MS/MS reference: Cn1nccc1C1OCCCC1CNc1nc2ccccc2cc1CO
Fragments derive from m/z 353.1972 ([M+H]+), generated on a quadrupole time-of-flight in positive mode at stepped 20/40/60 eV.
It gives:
{Peak: 142.066 / 100 | Peak: 353.198 / 53 | Peak: 187.087 / 40 | Peak: 169.077 / 21 | Peak: 115.055 / 19 | Peak: 335.187 / 19 | Peak: 167.119 / 17 | Peak: 140.050 / 6}
CCS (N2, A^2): 180.2
